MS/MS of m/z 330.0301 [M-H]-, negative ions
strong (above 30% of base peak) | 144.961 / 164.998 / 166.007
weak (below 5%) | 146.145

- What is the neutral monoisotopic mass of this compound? 331.0378
- Determine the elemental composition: C14H15Cl2NO4
- Precursor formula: C14H14Cl2NO4-
- Ring/double-bond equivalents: 7
- Output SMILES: O=C(O)CN(C(=O)c1cc(Cl)ccc1Cl)C1CCOCC1
- Which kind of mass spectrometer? Bruker timsTOF Pro 2
- Energy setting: 40 eV
- Collision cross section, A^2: 173.7
